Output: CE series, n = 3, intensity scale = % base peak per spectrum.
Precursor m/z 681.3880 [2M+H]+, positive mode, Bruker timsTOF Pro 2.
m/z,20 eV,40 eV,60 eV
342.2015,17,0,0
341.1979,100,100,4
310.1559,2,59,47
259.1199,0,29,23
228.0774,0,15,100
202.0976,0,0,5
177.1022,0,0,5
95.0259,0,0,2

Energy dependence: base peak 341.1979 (C19H25N4O2+) at low CE -> 228.0774 (C12H10N3O2+) at high CE.
- State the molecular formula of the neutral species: C19H24N4O2
- Output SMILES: CNC(=O)c1cccc(NC(=O)c2cnn(C3CCCCC3)c2)c1C
